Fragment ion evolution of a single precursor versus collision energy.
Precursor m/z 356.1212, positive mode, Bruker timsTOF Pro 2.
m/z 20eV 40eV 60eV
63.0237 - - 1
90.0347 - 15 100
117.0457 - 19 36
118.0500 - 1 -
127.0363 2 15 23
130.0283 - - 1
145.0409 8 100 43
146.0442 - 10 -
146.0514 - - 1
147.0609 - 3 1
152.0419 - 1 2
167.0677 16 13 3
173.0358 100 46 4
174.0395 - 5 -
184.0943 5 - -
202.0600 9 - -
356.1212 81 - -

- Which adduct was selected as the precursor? [M+H]+
- Which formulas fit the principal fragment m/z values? 173.0358 C9H5N2O2+; 167.0677 C10H9F2+; 127.0363 C7H5F2+
- what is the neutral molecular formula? C19H15F2N3O2
- Canonical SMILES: c1(=O)[nH]nc(C(=O)N2CC(Cc3ccc(F)c(F)c3)C2)c2ccccc12
